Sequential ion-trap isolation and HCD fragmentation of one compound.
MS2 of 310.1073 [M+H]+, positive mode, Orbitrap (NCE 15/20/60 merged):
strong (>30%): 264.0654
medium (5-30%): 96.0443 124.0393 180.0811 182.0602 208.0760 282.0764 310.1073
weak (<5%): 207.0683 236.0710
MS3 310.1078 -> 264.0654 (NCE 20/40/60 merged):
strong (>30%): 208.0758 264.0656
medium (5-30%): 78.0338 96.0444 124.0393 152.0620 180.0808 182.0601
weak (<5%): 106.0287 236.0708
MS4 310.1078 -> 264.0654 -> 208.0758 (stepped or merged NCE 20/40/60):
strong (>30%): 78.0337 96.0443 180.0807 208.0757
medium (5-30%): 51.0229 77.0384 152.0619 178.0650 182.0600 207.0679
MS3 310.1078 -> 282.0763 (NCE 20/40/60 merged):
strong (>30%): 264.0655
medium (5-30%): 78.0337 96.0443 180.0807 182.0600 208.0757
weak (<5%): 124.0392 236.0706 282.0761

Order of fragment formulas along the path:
C18H16NO4+ -(C2H6O)-> C16H10NO3+ -(C2O2)-> C14H10NO+
C18H16NO4+ -(C2H4)-> C16H12NO4+
Q: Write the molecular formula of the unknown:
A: C18H15NO4
Q: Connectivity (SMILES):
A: c1ccccc1Oc1cc(C(=O)OCC)c(=O)n2ccccc12
